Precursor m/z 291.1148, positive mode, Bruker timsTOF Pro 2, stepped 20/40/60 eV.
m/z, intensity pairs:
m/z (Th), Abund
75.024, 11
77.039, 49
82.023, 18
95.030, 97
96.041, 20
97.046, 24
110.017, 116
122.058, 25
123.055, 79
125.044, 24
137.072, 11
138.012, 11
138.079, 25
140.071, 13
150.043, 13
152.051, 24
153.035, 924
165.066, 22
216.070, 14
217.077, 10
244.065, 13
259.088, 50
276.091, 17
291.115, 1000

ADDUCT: [M+H]+
FORMULA: C15H15FN2O3
SMILES: COc1ccc(C(=O)Nc2ccc(OC)nc2C)c(F)c1
